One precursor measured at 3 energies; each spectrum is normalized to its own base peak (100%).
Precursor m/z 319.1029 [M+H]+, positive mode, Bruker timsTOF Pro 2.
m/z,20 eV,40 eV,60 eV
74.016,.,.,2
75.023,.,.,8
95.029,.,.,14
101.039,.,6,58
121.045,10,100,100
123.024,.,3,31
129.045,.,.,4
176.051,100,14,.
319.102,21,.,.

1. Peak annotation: 176.051 C10H7FNO+, 95.029 C6H4F+
2. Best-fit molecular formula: C15H15FN4OS
3. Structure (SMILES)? CCCc1nnc(SCc2ncc(-c3ccc(F)cc3)o2)[nH]1
